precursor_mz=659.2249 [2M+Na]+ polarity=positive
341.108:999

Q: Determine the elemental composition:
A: C17H16F2N2O2
Q: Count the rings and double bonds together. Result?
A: 10
Q: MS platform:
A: Bruker timsTOF Pro 2
Q: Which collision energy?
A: 20/40/60 eV combined
Q: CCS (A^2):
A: 242.4
